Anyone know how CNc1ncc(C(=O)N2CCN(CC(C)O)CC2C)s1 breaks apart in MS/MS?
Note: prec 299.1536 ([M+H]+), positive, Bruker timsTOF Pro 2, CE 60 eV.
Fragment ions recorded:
69.0453 ... 38
86.0065 ... 214 C3H4NS+
97.9938 ... 121 C3H2N2S+
113.0174 ... 999 C4H5N2S+
141.0126 ... 232 C5H5N2OS+
CCS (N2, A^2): 172.7
